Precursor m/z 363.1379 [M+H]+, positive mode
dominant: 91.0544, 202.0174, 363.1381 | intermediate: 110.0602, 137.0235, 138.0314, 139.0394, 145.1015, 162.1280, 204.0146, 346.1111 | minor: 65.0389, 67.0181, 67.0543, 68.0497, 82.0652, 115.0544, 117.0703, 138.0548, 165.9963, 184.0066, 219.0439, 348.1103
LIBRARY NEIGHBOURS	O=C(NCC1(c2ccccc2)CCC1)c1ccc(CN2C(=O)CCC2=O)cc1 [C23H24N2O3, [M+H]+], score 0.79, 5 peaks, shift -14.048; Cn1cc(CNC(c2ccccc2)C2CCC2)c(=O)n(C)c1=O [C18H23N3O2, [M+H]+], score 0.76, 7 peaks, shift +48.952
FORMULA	C18H22N2O4S
GROUPS	amide; sulfonamide; benzene ring; furan
SMILES	NS(=O)(=O)c1c(C)oc(C)c1C(=O)NCC1(c2ccccc2)CCC1
INSTRUMENT	Bruker timsTOF Pro 2
COLLISION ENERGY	20/40/60 eV combined
CCS	181.5
